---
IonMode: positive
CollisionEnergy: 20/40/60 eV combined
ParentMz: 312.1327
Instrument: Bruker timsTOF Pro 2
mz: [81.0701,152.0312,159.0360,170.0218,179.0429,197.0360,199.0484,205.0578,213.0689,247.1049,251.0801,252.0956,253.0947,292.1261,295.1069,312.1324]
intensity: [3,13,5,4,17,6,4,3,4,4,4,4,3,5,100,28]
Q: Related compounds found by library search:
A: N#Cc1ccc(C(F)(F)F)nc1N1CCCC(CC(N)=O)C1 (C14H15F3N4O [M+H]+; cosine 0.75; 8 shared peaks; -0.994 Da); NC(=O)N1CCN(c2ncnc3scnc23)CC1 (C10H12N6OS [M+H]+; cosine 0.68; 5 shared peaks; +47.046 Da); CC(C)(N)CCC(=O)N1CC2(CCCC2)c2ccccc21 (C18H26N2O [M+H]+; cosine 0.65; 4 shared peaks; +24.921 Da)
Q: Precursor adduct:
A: [M+H]+
Q: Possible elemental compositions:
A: C15H16F3N3O (+2.8 ppm), C9H21N5O5S (-2.9 ppm), C14H27Cl2NS (+4.2 ppm), C15H19F2N3S (-4.3 ppm), C11H23FN3O2PS (+6.9 ppm); 35 CHNOPSFCl formulas within 10 ppm
Q: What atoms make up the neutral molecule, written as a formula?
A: C15H16F3N3O
Q: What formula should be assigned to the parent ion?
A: C15H17F3N3O+
Q: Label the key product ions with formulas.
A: 295.1069 C15H14F3N2O+, 292.1261 C15H16F2N3O+, 152.0312 C8H4F2N+
Q: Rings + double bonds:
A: 8
Q: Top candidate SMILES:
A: N#Cc1cc(N2CCCC(CC(N)=O)C2)ccc1C(F)(F)F
Q: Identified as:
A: 2-{1-[3-cyano-4-(trifluoromethyl)phenyl]piperidin-3-yl}acetamide
